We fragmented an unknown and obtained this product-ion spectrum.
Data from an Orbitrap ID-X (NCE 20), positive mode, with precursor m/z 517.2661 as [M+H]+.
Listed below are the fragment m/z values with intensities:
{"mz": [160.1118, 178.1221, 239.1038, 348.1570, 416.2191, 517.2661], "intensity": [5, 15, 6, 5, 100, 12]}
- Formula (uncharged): C29H35F3N2O3
- Best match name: Siponimod
- Compound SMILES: CCc1cc(C(C)=NOCc2ccc(C3CCCCC3)c(C(F)(F)F)c2)ccc1CN1CC(C(=O)O)C1
